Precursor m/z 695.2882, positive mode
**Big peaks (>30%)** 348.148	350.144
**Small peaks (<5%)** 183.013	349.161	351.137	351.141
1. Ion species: [2M+H]+
2. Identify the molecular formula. C18H22ClN3O2
3. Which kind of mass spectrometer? Bruker timsTOF Pro 2
4. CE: 20 eV
